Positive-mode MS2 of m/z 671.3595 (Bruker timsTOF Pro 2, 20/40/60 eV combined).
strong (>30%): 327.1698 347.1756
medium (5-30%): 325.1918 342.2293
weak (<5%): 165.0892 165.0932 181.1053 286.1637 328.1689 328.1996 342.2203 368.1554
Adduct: [2M+Na]+
Formula: C17H25FN2O3
Smiles: N(C(=O)N1CCCC(C)(F)C1)C(C)c1ccc(OC)cc1OC
